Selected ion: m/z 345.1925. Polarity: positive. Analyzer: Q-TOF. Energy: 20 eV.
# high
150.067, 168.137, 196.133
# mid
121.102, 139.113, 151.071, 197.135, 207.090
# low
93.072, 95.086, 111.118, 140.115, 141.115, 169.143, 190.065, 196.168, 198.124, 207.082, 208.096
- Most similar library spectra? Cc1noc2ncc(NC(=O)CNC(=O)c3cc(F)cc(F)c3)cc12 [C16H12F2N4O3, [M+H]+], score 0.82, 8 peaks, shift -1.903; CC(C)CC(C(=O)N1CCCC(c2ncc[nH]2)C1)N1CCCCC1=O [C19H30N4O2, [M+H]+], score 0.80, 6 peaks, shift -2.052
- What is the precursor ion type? [M+H]+
- Which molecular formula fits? C18H24N4O3
- What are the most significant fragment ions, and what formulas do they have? 196.133 C11H18NO2+, 168.137 C10H18NO+, 150.067 C7H8N3O+
- Output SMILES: O=C(CCC1CCCCC1)NCC(=O)Nc1ccc2[nH]c(=O)[nH]c2c1
